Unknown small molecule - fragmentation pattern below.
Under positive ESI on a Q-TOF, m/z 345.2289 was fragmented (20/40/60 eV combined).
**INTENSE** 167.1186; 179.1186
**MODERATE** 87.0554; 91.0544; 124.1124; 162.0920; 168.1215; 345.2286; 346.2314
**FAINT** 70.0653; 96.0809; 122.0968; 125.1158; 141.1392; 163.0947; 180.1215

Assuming [M+H]+, what neutral mass results? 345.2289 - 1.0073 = 344.2216 Da.
10 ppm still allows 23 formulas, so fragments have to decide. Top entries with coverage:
C19H28N4O2 +1.2 ppm, 89%
C16H29FN4O3 -2.2 ppm, 78%
C17H33N2O3P -3.6 ppm, 78%
C12H25FN10O +5.6 ppm, 89%
C16H32N4O2S -8.6 ppm, 78%
Tied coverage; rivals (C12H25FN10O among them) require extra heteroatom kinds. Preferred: C19H28N4O2, +1.2 ppm, RDBE 8.
Top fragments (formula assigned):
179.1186 C10H15N2O+, loss of C9H14N2O
167.1186 C9H15N2O+, loss of C10H14N2O
162.0920 C10H12NO+, loss of C9H17N3O
124.1124 C8H14N+, loss of C11H15N3O2
91.0544 C7H7+, loss of C12H22N4O2; benzyl/tropylium
Substructures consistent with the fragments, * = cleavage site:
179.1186 *NCCNC(=O)Cc1ccccc1
167.1186 *C(=O)NC1CCN(C2CC2)CC1
162.0920 *CCNC(=O)Cc1ccccc1
124.1124 *C1CCN(C2CC2)CC1
Final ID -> O=C(Cc1ccccc1)NCCNC(=O)NC1CCN(C2CC2)CC1 | C19H28N4O2
